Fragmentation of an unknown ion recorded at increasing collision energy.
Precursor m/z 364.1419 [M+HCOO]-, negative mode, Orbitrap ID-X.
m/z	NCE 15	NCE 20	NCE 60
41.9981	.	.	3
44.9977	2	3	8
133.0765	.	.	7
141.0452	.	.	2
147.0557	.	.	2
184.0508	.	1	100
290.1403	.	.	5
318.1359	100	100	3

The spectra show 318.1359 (C18H16N5O-) as the strongest signal at low energy, with 184.0508 (C10H6N3O-) taking its place at high energy.
Q: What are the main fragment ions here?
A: 318.1359 C18H16N5O-, 184.0508 C10H6N3O-
Q: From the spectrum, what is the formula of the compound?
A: C18H17N5O
Q: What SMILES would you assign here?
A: O=C(Nc1cccc(-c2ccn[nH]2)c1)c1ncnc2c1CCCC2
